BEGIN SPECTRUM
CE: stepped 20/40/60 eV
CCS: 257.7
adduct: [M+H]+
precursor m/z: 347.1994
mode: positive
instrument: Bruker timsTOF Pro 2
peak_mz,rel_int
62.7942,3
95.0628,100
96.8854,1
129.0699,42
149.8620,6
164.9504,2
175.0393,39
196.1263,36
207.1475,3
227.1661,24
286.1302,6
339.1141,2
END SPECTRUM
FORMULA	C17H23FN6O
SMILES	C(C1CC(F)CN1Cc1ccnn1C)N(C)C(=O)Nc1cccnc1
